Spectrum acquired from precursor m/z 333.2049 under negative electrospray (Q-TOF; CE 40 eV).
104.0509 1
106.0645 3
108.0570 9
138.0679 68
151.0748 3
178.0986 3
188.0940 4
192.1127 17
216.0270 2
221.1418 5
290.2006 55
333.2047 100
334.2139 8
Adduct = [M-H]-
Neutral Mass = 334.2117
Candidate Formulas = C16H26N6O2 (+1.4 ppm), C11H27ClN10 (+3.9 ppm), C20H30O4 (-6.7 ppm), C14H25F3N6 (+8.7 ppm), C13H30N6O2S (-8.7 ppm); 21 CHNOPSFCl formulas within 10 ppm
Formula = C16H26N6O2
Fragments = 290.2006 C15H24N5O-, 221.1418 C11H17N4O-, 192.1127 C10H14N3O-, 188.0940 C9H10N5-, 178.0986 C9H12N3O-, 138.0679 C6H8N3O-, 108.0570 C5H6N3-
Smiles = COCc1n[nH]c(C2CN(CCN3CCNC3=O)CC2C2CC2)n1
